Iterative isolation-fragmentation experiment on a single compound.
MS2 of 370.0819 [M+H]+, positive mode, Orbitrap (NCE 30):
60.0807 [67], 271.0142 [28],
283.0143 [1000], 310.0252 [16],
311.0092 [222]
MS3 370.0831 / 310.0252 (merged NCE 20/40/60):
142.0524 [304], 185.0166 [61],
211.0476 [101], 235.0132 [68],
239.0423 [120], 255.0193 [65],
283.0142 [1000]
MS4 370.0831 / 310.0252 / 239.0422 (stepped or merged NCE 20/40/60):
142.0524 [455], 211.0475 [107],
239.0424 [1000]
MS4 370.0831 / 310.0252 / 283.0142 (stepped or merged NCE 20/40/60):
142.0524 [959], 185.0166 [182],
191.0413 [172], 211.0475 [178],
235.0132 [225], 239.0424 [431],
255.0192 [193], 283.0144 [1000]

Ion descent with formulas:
C16H15F3N3O2S+, minus C3H8O gives C13H7F3N3OS+, minus C2HNS gives C11H6F3N2O+
C16H15F3N3O2S+, minus C3H8O gives C13H7F3N3OS+, minus CHN gives C12H6F3N2OS+
- Assigned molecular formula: C16H14F3N3O2S
- Resolved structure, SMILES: CCCNC(=O)CSc1nc(-c2ccco2)cc(C(F)(F)F)c1C#N
